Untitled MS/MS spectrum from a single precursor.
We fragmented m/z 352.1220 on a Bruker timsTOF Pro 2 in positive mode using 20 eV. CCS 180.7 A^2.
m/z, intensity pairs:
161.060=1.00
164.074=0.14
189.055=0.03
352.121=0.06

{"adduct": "[M+H]+", "formula": "C17H21NO5S", "smiles": "C(=O)(Cc1coc2cc(OC)ccc12)N(CC)C1CCS(=O)(=O)C1"}
